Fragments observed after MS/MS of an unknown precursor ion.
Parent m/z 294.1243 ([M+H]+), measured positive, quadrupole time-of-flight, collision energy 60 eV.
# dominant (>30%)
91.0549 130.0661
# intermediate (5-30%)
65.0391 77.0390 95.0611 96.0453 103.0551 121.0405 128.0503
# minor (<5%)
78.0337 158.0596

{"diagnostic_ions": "77.0390 = phenyl", "formula": "C17H15N3O2", "rdbe": "12", "name": "5-methyl-3-(2-methylphenyl)-N-(pyridin-4-yl)-1,2-oxazole-4-carboxamide", "smiles": "Cc1ccccc1-c1noc(C)c1C(=O)Nc1ccncc1"}
